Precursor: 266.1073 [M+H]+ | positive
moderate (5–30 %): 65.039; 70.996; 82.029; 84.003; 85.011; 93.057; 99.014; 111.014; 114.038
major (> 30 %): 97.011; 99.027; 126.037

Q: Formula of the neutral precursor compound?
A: C11H15N5OS
Q: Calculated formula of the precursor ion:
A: C11H16N5OS+
Q: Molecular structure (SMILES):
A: CCc1cnc(CN(C)C(=O)c2cnnn2C)s1
Q: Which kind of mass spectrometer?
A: Bruker timsTOF Pro 2
Q: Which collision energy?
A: 60 eV
Q: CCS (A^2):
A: 161.8
